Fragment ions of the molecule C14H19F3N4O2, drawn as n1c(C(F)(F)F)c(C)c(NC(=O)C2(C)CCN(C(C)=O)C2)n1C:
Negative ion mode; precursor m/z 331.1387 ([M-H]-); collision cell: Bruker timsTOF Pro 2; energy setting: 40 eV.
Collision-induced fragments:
strong (>30%): 178.0596 289.1290
medium (5-30%): 163.0367 331.1414
weak (<5%): 112.0762 140.0713 246.0861
CCS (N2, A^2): 174.8
